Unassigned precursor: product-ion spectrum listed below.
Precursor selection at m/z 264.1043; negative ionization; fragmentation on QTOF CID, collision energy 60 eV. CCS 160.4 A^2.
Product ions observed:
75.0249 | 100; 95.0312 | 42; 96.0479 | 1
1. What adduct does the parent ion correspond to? [M-H]-
2. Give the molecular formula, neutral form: C14H16FNO3
3. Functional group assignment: carboxylic acid; amide; benzene ring; aryl fluoride
4. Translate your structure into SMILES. CC(CN(C(=O)c1ccccc1F)C1CC1)C(=O)O
